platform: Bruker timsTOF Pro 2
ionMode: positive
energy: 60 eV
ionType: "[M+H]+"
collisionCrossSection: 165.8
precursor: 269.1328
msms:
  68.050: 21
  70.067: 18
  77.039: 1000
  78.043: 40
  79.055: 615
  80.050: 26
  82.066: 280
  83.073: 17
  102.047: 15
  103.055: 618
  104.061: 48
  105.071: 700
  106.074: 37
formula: C13H20N2O2S
groups: primary amine, sulfonamide, benzene ring, pyrrolidine
smiles: Cc1ccc(S(=O)(=O)N2CCC(CN)C2)cc1C
